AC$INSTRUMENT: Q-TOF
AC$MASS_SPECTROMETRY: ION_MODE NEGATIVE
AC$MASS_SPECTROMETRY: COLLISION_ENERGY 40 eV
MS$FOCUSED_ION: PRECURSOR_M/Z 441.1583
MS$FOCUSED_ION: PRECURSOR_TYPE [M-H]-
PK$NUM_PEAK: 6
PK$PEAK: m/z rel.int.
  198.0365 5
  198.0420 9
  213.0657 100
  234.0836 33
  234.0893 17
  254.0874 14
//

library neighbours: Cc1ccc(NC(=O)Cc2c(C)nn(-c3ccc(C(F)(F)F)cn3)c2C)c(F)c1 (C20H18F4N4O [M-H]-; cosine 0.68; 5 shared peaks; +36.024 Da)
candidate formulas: C20H25F3N4O2S (+1.2 ppm), C23H19FN8O (-2.3 ppm), C23H22N8S (-7.3 ppm), C21H28ClF5O2 (-9.5 ppm); 227 CHNOPSFCl formulas within 10 ppm
formula: C20H25F3N4O2S
fragments: 234.0836 C12H10F2N3-
groups: amide, thioether, pyridine, pyrazole, trifluoromethyl
smiles: CSC1(CNC(=O)Cc2c(C)nn(-c3ccc(C(F)(F)F)cn3)c2C)CCOCC1
